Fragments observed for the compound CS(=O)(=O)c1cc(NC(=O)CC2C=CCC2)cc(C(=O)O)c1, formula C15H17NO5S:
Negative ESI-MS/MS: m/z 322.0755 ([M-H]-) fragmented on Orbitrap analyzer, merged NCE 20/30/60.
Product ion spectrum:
SMALL, up to 5%: 263.0612. MEDIUM, 5 to 30%: 170.0276 / 322.0759 / 215.0944 / 198.0920. LARGE, over 30%: 78.9854 / 278.0855 / 63.9619.
